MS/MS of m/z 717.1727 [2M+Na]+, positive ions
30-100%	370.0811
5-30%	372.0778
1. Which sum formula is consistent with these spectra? C14H16F3N3O2S
2. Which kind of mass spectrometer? Bruker timsTOF Pro 2
3. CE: 20 eV
4. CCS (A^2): 241.0
